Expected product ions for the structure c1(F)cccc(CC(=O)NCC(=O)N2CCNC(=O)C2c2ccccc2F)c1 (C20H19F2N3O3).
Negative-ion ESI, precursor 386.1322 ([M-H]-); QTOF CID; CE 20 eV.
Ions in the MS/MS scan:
**intense** 192.046 [C10H7FNO2-],207.093,233.073 [C12H10FN2O2-]
**moderate** 109.045 [C7H6F-],135.025 [C8H4FO-],213.067 [C12H9N2O2-],233.070,250.101
Collision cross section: 186.2
